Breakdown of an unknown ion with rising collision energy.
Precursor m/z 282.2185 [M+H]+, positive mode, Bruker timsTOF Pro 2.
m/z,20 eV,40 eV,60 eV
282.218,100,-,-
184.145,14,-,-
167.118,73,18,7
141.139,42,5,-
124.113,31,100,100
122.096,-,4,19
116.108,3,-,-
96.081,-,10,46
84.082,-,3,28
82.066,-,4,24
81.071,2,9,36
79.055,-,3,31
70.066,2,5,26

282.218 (C15H28N3O2+) rules the low-energy spectrum, and 124.113 (C8H14N+) rules the high-energy one.
1. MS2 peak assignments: 184.145 C9H18N3O+; 167.118 C9H15N2O+; 141.139 C8H17N2+; 124.113 C8H14N+; 122.096 C8H12N+; 96.081 C6H10N+; 84.082 C5H10N+; 82.066 C5H8N+
2. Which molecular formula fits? C15H27N3O2
3. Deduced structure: CC(CO)(NC(=O)NC1CCN(C2CC2)CC1)C1CC1
